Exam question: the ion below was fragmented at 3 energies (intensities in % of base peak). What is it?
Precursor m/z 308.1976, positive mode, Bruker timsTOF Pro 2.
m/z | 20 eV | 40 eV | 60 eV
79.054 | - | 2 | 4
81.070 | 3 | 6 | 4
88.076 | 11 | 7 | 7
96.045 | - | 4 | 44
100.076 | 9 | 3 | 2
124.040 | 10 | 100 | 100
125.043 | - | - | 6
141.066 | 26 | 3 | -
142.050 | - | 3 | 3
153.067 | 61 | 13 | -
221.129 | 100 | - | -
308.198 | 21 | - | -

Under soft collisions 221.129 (C12H17N2O2+) leads; under hard collisions 124.040 (C6H6NO2+) leads.
Adduct	[M+H]+
Fragments	221.129 C12H17N2O2+; 153.067 C7H9N2O2+; 141.066 C6H9N2O2+; 124.040 C6H6NO2+; 96.045 C5H6NO+; 88.076 C4H10NO+
Formula	C16H25N3O3
Smiles	CCc1nc(C(=O)N2CCC(C)(N3CCOCC3)CC2)co1
Name	4-[1-(2-ethyl-1,3-oxazole-4-carbonyl)-4-methylpiperidin-4-yl]morpholine
